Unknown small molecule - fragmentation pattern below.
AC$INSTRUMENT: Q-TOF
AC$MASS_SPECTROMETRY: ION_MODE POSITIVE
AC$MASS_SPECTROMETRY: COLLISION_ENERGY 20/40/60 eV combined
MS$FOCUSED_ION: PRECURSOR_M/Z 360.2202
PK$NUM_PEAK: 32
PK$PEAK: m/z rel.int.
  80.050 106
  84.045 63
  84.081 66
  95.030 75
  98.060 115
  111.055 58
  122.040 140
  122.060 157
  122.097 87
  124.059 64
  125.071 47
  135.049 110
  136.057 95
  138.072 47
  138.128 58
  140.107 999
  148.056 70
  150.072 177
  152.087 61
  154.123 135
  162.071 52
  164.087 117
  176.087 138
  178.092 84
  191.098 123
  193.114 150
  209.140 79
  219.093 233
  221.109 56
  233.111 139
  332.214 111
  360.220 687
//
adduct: [M+H]+
neutral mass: 359.2121
formula: C19H26FN5O
groups: amide, aniline nitrogen, benzene ring, piperazine, aryl fluoride
name: 4-(3-fluorophenyl)-2-methyl-1-[1-(3-methylbutyl)-1H-1,2,3-triazole-4-carbonyl]piperazine
smiles: CC(C)CCn1cc(C(=O)N2CCN(c3cccc(F)c3)CC2C)nn1
